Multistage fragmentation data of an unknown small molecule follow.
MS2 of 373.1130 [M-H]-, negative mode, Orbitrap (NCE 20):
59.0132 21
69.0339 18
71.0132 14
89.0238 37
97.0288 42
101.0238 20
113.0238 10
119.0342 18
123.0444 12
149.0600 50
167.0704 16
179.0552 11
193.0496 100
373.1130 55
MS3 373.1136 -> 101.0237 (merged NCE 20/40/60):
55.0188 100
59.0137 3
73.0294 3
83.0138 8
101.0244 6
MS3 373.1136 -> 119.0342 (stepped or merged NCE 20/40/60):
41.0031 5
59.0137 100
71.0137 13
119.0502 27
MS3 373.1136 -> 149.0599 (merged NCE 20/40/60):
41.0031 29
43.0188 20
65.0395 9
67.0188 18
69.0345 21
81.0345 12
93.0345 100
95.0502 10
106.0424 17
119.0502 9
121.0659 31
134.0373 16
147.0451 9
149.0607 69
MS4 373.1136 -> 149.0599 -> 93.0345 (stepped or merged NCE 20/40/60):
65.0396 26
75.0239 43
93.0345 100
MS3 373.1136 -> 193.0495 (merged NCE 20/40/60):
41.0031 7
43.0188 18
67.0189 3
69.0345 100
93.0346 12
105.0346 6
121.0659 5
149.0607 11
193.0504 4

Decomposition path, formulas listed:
C16H21O10- -(C12H16O7)-> C4H5O3-
C16H21O10- -(C12H14O6)-> C4H7O4-
C16H21O10- -(C7H12O8)-> C9H9O2- -(C3H4O)-> C6H5O-
C16H21O10- -(C6H12O6)-> C10H9O4-
formula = C16H22O10
smiles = C=CC1C(OC2OC(CO)C(O)C(O)C2O)OC=C2C(=O)OC(O)CC21
name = Secologanic acid
